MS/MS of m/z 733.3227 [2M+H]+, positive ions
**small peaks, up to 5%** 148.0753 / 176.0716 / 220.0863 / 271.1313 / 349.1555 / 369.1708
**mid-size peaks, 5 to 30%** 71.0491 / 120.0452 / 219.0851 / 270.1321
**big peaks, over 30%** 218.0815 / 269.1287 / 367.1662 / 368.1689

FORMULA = C21H22N2O4
SMILES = N1(C(=O)c2cccc(NC(=O)C3CCCO3)c2)CCc2ccc(O)cc2C1
INSTRUMENT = Bruker timsTOF Pro 2
COLLISION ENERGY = 60 eV
CCS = 262.1
